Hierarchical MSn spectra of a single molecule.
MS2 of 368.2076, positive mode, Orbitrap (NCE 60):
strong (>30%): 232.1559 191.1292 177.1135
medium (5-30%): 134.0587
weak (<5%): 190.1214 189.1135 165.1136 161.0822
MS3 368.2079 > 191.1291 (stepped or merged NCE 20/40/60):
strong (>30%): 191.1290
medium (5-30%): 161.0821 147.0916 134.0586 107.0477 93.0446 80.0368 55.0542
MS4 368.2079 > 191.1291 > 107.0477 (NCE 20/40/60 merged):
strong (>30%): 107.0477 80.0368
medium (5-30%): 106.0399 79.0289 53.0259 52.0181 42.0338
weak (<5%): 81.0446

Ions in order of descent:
C20H26N5O2+ -(C10H11NO2)-> C10H15N4+ -(C5H10N)-> C5H5N3+
Adduct: [M+H]+
Formula: C20H25N5O2
Smiles: CCC1CN2C=NC(N3CCN(C(=O)COc4ccccc4)CC3)=CC2=N1
Name: 1-(4-{2-ETHYL-2H,3H-IMIDAZO[1,2-C]PYRIMIDIN-7-YL}PIPERAZIN-1-YL)-2-PHENOXYETHAN-1-ONE
